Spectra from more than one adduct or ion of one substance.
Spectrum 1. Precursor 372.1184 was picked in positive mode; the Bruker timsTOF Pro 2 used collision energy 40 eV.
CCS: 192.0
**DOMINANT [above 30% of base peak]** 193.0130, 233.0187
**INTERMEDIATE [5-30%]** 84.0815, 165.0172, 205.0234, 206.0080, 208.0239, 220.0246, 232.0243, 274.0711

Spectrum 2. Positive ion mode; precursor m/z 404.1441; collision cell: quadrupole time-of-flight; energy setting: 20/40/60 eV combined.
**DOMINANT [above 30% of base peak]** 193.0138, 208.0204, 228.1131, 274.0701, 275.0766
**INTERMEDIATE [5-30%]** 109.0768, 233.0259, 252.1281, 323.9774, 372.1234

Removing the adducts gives 403.1373 from 372.1184 as [M+H-CH3OH]+; 403.1368 from 404.1441 as [M+H]+.
1. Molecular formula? C20H22FN3O3S
2. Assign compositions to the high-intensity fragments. from the [M+H-CH3OH]+ precursor, 274.0711 C15H13FNOS+, 220.0246 C11H7FNOS+, 206.0080 C10H5FNOS+, 193.0130 C10H6FOS+, 165.0172 C9H6FS+
3. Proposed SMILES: CCc1nc(C2CCCCN2C(=O)c2sc3cccc(F)c3c2COC)no1
